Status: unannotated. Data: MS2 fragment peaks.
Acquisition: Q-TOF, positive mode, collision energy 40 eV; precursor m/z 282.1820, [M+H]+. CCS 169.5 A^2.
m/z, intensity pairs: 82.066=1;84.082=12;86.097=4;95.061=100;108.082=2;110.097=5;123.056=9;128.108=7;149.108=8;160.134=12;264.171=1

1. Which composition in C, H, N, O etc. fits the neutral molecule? C14H23N3O3
2. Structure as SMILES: COCC1CN(C(=O)Cc2cc(C)[nH]n2)CC(C)(C)O1
3. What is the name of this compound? 1-[6-(methoxymethyl)-2,2-dimethylmorpholin-4-yl]-2-(5-methyl-1H-pyrazol-3-yl)ethan-1-one
